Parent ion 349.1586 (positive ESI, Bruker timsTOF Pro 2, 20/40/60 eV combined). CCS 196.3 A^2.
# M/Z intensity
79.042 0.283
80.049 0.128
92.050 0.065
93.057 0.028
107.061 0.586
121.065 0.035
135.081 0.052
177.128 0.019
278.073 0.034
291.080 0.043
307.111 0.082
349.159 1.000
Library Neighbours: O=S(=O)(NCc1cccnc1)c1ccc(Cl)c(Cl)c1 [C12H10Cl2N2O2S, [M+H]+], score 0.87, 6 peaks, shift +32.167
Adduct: [M+H]+
Formula: C18H24N2O3S
Precursor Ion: C18H25N2O3S+
Smiles: CCCOc1ccc(S(=O)(=O)NCc2cccnc2)cc1C(C)C
